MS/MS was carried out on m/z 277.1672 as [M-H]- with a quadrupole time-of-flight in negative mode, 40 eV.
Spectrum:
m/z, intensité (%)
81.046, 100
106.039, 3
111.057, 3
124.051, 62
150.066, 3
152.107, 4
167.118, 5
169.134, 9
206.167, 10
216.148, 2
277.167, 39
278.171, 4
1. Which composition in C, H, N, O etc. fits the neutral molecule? C14H22N4O2
2. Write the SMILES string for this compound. Cc1c[nH]nc1C(=O)NC1CCC(=O)NC1C(C)(C)C
